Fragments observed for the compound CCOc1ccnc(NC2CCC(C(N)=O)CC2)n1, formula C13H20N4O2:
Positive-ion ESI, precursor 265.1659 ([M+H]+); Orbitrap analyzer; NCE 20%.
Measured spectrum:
abundant [over 30%]:
126.0910 [C7H12NO+] 265.1660 [C13H21N4O2+]
less abundant [5 to 30%]:
140.0816 [C6H10N3O+] 248.1395 [C13H18N3O2+]
low abundance [up to 5%]:
83.0852 [C6H11+] 112.0503 [C4H6N3O+] 237.1348 [C11H17N4O2+]
